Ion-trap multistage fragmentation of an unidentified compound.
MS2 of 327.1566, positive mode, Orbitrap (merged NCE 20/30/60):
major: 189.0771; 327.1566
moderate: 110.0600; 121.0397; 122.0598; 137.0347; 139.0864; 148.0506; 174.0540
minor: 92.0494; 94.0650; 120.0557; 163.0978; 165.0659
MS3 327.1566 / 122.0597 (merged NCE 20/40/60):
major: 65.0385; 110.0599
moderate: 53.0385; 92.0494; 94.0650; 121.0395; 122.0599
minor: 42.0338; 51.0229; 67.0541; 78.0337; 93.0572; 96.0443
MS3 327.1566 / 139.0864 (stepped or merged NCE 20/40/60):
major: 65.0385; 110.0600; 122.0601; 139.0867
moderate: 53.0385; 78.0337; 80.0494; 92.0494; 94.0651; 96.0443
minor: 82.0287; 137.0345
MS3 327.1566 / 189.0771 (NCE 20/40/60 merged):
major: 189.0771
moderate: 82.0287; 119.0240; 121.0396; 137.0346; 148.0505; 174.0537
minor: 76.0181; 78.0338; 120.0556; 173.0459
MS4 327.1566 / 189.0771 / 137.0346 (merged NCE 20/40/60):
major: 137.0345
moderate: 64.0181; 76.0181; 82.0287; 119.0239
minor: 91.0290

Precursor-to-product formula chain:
C16H19N6O2+, minus C9H11N5O gives C7H8NO+
C16H19N6O2+, minus C9H8N4O gives C7H11N2O+
C16H19N6O2+, minus C7H10N2O gives C9H9N4O+
Which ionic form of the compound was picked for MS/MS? [M+H]+
Composition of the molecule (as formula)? C16H18N6O2
Assigned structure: COc1ncccc1CNC(=O)Nc1cnc2c(c1)c(C)nn2C
